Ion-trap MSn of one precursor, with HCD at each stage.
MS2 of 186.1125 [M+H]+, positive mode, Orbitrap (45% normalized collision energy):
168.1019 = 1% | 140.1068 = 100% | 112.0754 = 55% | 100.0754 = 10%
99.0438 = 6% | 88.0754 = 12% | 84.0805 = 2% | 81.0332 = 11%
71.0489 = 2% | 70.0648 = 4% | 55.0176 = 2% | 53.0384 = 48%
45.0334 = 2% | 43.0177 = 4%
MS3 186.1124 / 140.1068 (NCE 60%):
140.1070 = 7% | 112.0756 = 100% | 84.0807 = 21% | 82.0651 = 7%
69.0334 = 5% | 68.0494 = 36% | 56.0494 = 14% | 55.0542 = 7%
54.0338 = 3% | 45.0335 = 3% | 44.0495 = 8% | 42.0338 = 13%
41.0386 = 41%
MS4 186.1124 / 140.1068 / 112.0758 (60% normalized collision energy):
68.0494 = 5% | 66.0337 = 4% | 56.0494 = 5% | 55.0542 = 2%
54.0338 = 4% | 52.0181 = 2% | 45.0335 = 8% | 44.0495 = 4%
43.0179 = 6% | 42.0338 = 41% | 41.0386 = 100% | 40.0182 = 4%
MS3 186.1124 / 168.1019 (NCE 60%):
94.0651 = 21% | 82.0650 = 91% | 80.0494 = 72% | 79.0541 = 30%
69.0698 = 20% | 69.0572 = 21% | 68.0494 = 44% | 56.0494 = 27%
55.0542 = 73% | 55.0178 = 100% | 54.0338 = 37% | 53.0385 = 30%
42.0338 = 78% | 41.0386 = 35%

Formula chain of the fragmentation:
C9H16NO3+, minus CH2O2 gives C8H14NO+, minus C2H4 gives C6H10NO+
C9H16NO3+, minus H2O gives C9H14NO2+
Best-fit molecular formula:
C9H15NO3
What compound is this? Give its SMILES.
O=C(O)C1(N2CCOCC2)CCC1
